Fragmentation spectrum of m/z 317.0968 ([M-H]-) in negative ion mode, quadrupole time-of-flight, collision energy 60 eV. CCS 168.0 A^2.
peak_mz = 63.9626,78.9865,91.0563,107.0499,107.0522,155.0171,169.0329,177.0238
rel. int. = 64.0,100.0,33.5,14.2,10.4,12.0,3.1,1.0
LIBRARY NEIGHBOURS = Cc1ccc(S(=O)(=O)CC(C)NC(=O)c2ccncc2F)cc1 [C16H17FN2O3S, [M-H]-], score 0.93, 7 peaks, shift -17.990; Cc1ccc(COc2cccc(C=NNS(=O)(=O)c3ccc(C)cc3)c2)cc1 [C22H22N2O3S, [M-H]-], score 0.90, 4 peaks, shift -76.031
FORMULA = C16H18N2O3S
FRAGMENTS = 169.0329 C8H9O2S-; 155.0171 C7H7O2S-; 91.0563 C7H7-; 78.9865 CH3O2S-; 63.9626 O2S-
SMILES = Cc1ccc(S(=O)(=O)CC(C)NC(=O)c2ccncc2)cc1
NAME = N-[1-(4-methylbenzenesulfonyl)propan-2-yl]pyridine-4-carboxamide
